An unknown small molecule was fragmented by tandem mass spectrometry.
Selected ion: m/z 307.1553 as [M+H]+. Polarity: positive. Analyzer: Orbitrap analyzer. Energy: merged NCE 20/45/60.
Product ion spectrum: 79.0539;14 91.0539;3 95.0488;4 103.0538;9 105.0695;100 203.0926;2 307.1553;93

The [M+H]+ assignment implies a neutral mass of 307.1553 - 1.0073 = 306.1480 Da.
15 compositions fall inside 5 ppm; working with C18H18N4O (-0.1 ppm; RDBE 12).
Breaking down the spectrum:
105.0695 C8H9+, loss of C10H10N4O
103.0538 C8H7+, loss of C10H12N4O
79.0539 C6H7+, loss of C12H12N4O
Substructure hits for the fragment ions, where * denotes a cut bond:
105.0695 *CCc1ccccc1
103.0538 *CCc1ccccc1
Structure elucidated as O=c1nc(NCCc2ccccc2)[nH]nc1Cc1ccccc1; its formula is C18H18N4O.
